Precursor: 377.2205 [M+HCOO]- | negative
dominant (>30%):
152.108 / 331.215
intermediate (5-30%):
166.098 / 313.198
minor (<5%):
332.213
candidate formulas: C11H28N10S (+1.2 ppm), C18H28N4O2 (+3.2 ppm), C15H32N4O2S (-6.9 ppm), C13H28F4N4O (+7.1 ppm); 14 CHNOPSFCl formulas within 10 ppm
formula: C18H28N4O2
neutral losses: CH2O2 (formic acid from the adduct) to 331.215
smiles: Cn1cnnc1C1CC(O)C(CNC(=O)C2CCC3(CC2)CC3)C1
instrument: Bruker timsTOF Pro 2
collision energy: 40 eV
ccs: 193.9
